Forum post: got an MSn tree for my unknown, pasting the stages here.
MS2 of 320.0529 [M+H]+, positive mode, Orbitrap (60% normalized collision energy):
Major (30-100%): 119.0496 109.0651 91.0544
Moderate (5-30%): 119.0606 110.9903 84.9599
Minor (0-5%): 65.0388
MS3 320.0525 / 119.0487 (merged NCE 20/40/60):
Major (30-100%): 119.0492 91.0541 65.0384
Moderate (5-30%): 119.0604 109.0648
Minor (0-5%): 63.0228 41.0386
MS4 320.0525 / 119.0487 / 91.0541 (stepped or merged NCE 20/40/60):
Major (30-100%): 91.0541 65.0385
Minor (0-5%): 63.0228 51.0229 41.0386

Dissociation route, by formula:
C14H14N3O2S2+, minus C6H7N3OS2 gives C8H7O+, minus CO gives C7H7+
Formula	C14H13N3O2S2
Smiles	Cc1cccc(C(=O)NNC(=S)NC(=O)c2cccs2)c1
Name	N-{[2-(3-methylbenzoyl)hydrazino]carbothioyl}thiophene-2-carboxamide
